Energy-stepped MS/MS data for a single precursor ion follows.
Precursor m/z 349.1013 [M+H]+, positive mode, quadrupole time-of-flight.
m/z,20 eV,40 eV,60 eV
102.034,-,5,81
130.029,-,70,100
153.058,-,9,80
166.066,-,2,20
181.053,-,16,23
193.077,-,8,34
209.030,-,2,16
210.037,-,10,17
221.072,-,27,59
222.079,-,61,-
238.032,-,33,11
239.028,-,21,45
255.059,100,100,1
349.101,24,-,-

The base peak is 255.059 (C14H11N2OS+) when the collision energy is low and 130.029 (C8H4NO+) when it is high.
Top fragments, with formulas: 255.059 C14H11N2OS+, 239.028 C13H7N2OS+, 238.032 C14H8NOS+, 130.029 C8H4NO+. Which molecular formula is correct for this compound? C20H16N2O2S. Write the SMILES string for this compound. O=c1c2ccccc2c(-c2cccs2)nn1CCOc1ccccc1.
